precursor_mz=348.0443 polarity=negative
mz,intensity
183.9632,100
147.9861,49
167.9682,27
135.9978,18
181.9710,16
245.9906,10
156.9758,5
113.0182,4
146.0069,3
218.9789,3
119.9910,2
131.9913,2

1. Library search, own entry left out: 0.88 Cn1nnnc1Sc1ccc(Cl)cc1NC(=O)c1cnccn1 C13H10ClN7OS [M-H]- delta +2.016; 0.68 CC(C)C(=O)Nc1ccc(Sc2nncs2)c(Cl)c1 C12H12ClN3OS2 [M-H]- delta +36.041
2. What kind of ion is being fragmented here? [M-H]-
3. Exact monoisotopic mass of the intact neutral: 349.0513
4. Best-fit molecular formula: C13H12ClN7OS
5. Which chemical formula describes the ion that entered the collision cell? C13H11ClN7OS-
6. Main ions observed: 183.9632 C7H3ClNOS-, 167.9682 C7H3ClNS-, 147.9861 C7H2NOS-
7. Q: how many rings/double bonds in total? 11
8. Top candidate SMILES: n1(C)nnnc1Sc1ccc(Cl)cc1NC(=O)c1ccnn1C
9. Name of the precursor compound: N-{5-chloro-2-[(1-methyl-1H-1,2,3,4-tetrazol-5-yl)sulfanyl]phenyl}-1-methyl-1H-pyrazole-5-carboxamide
10. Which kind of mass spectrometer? Bruker timsTOF Pro 2
11. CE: 60 eV
12. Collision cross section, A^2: 175.8
